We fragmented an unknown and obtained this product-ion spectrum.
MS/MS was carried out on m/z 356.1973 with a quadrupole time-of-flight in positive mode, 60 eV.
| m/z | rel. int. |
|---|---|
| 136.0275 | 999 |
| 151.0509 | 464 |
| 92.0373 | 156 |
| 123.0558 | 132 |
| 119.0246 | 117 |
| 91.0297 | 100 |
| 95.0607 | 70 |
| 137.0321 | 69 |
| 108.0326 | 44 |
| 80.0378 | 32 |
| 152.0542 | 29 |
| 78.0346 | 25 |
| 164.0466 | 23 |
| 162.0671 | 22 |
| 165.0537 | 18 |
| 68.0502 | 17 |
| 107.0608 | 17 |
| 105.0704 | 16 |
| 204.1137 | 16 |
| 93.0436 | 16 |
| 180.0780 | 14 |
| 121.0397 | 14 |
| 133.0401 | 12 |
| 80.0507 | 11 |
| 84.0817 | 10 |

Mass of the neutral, [M+H]+ basis: 356.1973 - 1.0073 = 355.1900 Da
43 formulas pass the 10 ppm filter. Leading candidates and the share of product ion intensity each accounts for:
C20H25N3O3 +1.2 ppm, 91%
C17H26FN3O4 -2.0 ppm, 91%
C14H26N7O2P +4.1 ppm, 93%
C13H22FN9O2 +5.6 ppm, 92%
Fragment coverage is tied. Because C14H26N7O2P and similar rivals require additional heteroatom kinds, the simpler C20H25N3O3 is chosen (+1.2 ppm; RDBE 10).
The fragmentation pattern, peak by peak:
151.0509 C7H7N2O2+, loss of C13H19NO
136.0275 C6H4N2O2+, loss of C14H22NO
123.0558 C6H7N2O+, loss of C14H19NO2
119.0246 C6H3N2O+, loss of C14H23NO2
92.0373 C5H4N2+, loss of C15H22NO3
Which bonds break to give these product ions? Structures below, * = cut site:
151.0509 *C(=O)Nc1cccnc1OC
136.0275 *Oc1ncccc1NC(*)=O
123.0558 *Nc1cccnc1OC
119.0246 *C(=O)Nc1cccnc1*
Record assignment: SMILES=c1cc(C)c(OC2CCN(C(=O)Nc3cccnc3OC)CC2)c(C)c1; formula=C20H25N3O3
